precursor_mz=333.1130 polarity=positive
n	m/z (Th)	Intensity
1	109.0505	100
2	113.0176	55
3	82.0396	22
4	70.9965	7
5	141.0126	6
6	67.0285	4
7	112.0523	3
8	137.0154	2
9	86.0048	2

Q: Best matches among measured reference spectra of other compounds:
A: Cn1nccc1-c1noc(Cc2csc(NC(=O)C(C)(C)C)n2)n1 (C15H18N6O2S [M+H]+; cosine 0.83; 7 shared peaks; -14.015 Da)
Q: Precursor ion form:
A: [M+H]+
Q: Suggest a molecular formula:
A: C14H16N6O2S
Q: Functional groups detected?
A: amide, imidazole, thiazole
Q: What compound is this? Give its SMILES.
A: [nH]1cnc(-c2noc(Cc3csc(NC(=O)C(C)(C)C)n3)n2)c1
Q: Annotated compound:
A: N-(4-{[3-(1H-imidazol-4-yl)-1,2,4-oxadiazol-5-yl]methyl}-1,3-thiazol-2-yl)-2,2-dimethylpropanamide
Q: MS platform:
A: Bruker timsTOF Pro 2
Q: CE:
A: 60 eV
Q: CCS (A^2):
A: 177.8
